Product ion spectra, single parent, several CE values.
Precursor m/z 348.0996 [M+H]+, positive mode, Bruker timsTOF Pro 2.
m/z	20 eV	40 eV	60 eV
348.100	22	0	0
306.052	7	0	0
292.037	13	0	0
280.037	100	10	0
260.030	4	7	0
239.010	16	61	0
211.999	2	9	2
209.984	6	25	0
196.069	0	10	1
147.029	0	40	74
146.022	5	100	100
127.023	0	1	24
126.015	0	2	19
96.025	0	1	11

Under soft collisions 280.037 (C9H9F3N3O2S+) leads; under hard collisions 146.022 (C6H3F3N+) leads.
- Molecular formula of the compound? C14H16F3N3O2S
- Identify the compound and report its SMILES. CC(C1CC1)N(CCC#N)S(=O)(=O)c1ccc(C(F)(F)F)nc1
